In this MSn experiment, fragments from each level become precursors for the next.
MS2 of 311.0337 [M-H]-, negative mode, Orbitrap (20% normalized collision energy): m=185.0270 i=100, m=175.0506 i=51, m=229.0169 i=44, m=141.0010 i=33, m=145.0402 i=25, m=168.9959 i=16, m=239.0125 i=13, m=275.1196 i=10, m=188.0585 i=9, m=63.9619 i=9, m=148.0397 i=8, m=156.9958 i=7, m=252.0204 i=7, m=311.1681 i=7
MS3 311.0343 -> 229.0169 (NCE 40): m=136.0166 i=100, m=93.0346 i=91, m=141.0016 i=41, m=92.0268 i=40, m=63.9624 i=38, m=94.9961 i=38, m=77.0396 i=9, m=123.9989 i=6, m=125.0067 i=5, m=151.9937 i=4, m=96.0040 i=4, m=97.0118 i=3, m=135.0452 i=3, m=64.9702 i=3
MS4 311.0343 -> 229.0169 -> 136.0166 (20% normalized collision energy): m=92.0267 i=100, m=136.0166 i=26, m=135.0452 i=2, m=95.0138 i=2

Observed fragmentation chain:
C12H11N2O6S- -(C3H2N2O)-> C9H9O5S- -(C2H5O2S)-> C7H4O3-
formula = C12H12N2O6S
smiles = c1nocc1NS(=O)(=O)c1ccc(OCC)c(C(=O)O)c1
name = 2-ethoxy-5-[(1,2-oxazol-4-yl)sulfamoyl]benzoic acid
